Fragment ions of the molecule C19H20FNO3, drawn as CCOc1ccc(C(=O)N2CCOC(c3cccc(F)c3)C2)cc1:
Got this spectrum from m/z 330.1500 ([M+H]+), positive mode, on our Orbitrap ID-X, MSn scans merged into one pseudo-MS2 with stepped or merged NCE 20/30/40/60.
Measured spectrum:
65.039 702 C5H5+
91.054 35 C7H7+
93.033 31 C6H5O+
111.044 285
119.049 26 C8H7O+
121.028 999 C7H5O2+
149.060 711 C9H9O2+
215.087 26
243.118 51
330.150 164 C19H21FNO3+
